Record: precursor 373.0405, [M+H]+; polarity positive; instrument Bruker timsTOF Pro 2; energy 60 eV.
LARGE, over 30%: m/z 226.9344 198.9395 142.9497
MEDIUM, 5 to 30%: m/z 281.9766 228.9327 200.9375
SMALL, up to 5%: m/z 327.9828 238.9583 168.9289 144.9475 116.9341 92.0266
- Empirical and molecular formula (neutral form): C14H17BrN2O5
- Proposed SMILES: CN(C)CCN(CC(=O)O)C(=O)c1cc(Br)c2c(c1)OCO2
